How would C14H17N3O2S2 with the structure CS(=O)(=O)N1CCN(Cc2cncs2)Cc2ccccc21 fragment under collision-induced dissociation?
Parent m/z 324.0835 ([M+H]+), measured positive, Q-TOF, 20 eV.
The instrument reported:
[98.0064, 45] [C4H4NS+]; [126.0252, 3] [C5H6N2S+]; [145.0765, 3] [C9H9N2+]; [146.0842, 6] [C9H10N2+]; [147.0921, 5] [C9H11N2+]; [225.0699, 34] [C10H13N2O2S+]; [239.0853, 5] [C11H15N2O2S+]; [245.0988, 6] [C13H15N3S+]; [324.0841, 100] [C14H18N3O2S2+]
